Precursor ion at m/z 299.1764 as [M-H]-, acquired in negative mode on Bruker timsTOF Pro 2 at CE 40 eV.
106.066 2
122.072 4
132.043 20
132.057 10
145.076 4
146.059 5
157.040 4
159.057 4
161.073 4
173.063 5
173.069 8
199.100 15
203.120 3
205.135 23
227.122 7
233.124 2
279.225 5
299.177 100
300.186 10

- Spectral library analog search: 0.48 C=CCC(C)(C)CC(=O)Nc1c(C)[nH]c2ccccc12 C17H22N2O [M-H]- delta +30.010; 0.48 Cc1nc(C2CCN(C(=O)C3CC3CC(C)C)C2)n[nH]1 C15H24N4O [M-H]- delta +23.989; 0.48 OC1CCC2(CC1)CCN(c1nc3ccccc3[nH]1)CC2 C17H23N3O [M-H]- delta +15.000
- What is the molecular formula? C18H24N2O2
- Structural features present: amide, alcohol, tertiary amine, benzene ring, piperidine
- Resolved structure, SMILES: O=C(Nc1cccc(CN2CCC(O)CC2)c1)C1CC=CC1
- Putative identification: N-{3-[(4-hydroxypiperidin-1-yl)methyl]phenyl}cyclopent-3-ene-1-carboxamide
